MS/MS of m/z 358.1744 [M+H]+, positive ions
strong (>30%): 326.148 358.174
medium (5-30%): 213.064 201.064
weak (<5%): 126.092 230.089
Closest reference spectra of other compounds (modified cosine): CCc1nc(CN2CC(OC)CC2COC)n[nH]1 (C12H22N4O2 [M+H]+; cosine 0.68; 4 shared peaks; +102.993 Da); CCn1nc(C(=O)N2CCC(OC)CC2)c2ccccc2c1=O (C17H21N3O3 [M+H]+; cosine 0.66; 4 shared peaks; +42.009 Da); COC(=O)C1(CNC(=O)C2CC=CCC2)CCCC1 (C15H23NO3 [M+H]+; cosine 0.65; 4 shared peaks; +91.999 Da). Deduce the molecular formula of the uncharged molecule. C17H22F3N3O2. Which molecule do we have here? [(4-methoxyoxan-4-yl)methyl]({[1-methyl-5-(trifluoromethyl)-1H-1,3-benzodiazol-2-yl]methyl})amine. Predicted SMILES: COC1(CNCc2nc3cc(C(F)(F)F)ccc3n2C)CCOCC1. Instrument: Bruker timsTOF Pro 2. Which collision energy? 20 eV. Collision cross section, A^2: 181.7.
